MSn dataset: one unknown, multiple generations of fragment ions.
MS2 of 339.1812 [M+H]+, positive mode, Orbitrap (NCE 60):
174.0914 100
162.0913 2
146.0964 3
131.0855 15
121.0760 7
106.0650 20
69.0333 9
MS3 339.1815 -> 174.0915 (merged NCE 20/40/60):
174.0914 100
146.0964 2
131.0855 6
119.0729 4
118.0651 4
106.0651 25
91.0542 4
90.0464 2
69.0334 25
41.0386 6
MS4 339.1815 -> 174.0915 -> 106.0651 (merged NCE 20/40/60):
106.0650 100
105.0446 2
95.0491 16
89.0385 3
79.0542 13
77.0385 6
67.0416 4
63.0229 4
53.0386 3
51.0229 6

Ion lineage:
C19H23N4O2+ -(C8H11N3O)-> C11H12NO+ -(C4H4O)-> C7H8N+
Question: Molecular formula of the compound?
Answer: C19H22N4O2
Question: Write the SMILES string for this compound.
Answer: C1CCN(c2ccc(CNC(=O)C3CCn4cncc4C3)cc2)C1=O
